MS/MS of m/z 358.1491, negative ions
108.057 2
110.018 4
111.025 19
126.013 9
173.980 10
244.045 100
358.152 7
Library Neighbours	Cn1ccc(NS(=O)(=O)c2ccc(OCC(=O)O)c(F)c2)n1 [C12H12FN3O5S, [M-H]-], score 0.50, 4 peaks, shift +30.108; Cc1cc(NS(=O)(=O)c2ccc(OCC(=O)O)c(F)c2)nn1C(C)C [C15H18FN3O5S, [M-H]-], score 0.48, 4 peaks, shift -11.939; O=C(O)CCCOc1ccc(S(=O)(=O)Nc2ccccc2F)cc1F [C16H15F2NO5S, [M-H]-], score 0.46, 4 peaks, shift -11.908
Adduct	[M-H]-
Neutral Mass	359.1567
Candidate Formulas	C17H26FNO4S (-0.8 ppm), C12H27ClFN5O2S (+1.6 ppm), C14H27F2NO5S (-4.0 ppm), C11H30N5O2PS2 (-4.1 ppm); 62 CHNOPSFCl formulas within 10 ppm
Formula	C17H26FNO4S
Groups	sulfonamide; benzene ring; aryl fluoride
Smiles	C1(Oc2ccc(S(=O)(=O)NC(C)(CC)CC)cc2F)CCOCC1
Instrument	Bruker timsTOF Pro 2
Collision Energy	40 eV
Ccs	189.6
